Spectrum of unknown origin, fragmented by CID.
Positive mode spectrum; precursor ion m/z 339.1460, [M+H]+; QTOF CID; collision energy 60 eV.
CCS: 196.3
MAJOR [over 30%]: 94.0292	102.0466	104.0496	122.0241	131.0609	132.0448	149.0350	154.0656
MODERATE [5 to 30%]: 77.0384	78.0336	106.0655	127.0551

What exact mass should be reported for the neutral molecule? 338.1379. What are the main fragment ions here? 149.0350 C7H5N2O2+; 122.0241 C6H4NO2+; 94.0292 C5H4NO+. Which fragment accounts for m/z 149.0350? C7H5N2O2+. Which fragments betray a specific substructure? 77.0384 = phenyl. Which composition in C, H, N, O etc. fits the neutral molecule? C18H18N4O3. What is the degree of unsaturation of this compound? 12. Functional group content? amide; phenol; benzene ring; pyridine. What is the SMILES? CCCc1nc(C(NC(=O)c2ccc(O)nc2)c2ccccc2)no1.
